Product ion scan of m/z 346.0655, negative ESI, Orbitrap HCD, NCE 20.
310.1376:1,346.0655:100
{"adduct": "[M-H]-", "neutral_mass": "347.0728", "candidate_formulas": "C19H13N3O2S (-0.2 ppm), C16H14FN3O3S (-3.5 ppm), C10H13N5O9 (+4.2 ppm); 52 CHNOPSFCl formulas within 5 ppm", "formula": "C19H13N3O2S"}
